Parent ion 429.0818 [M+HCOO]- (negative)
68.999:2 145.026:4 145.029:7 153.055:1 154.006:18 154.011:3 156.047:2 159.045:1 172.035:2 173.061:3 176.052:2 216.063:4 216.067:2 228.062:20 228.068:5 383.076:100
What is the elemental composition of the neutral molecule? C18H16ClF3N2O2
Which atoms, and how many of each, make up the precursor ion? C19H17ClF3N2O4-
Label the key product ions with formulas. 383.076 C18H15ClF3N2O2-, 154.006 C7H5ClNO-, 145.026 C7H4F3-
Please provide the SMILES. O=C(CCNC(=O)c1ccc(Cl)cc1)NCc1cccc(C(F)(F)F)c1
Instrument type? Bruker timsTOF Pro 2
Collision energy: 20/40/60 eV combined
CCS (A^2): 190.7
